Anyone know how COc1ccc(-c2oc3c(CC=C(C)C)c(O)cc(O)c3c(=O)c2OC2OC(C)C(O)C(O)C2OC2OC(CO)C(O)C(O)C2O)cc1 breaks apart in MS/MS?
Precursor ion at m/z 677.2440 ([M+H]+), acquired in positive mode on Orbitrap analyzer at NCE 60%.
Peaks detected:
313.0709 100
85.0280 77
71.0488 69
57.0332 17
83.0487 11
135.0437 11
69.0332 7
243.0652 6
97.0280 6
187.0752 5
55.0539 4
75.0437 3
